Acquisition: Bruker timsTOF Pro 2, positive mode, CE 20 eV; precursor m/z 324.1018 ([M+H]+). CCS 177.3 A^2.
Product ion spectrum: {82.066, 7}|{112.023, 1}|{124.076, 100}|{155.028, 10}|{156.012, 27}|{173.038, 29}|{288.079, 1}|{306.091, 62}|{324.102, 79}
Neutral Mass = 323.0940
Precursor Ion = C14H18N3O4S+
Fragments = 306.091 C14H16N3O3S+; 156.012 C6H6NO2S+; 124.076 C7H10NO+
Neutral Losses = H2O (water) to 306.091
Formula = C14H17N3O4S
Rdbe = 8
Groups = carboxylic acid, amide, thiazole
Smiles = Cc1nc(CNC(=O)C(C)c2c(C)noc2C)sc1C(=O)O
